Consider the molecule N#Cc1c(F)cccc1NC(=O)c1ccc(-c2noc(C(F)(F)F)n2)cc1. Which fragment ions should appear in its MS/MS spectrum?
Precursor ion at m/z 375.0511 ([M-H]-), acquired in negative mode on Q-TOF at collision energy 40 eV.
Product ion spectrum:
strong (>30%): 136.997 [C3F3N2O-] 161.016 [C8H2FN2O-] 277.054
medium (5-30%): 116.038 [C7H4N2-] 141.010 [C8HN2O-] 234.047 [C14H5FN3-] 251.049 375.052 [C17H7F4N4O2-]
weak (<5%): 133.021 [C7H2FN2-] 136.020 213.028 [C9H4F3N2O-] 249.058
CCS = 181.8
